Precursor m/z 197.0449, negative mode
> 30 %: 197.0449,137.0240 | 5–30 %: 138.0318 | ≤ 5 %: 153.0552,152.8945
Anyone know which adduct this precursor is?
[M-H]-
Molecular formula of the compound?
C9H10O5
Ion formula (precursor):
C9H9O5-
Chemotaxonomic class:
Benzenoids > Phenols > Methoxyphenols
NPClassifier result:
Shikimates and Phenylpropanoids > Phenylpropanoids (C6-C3) > Cinnamic acids and derivatives
Annotated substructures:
carboxylic acid; phenol; alcohol; methoxy; benzene ring
Name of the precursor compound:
Vanillylmandelic acid
Structure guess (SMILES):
COc1cc(C(O)C(=O)O)ccc1O
Most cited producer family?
Hominidae
Instrument:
Orbitrap ID-X
Energy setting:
NCE 15
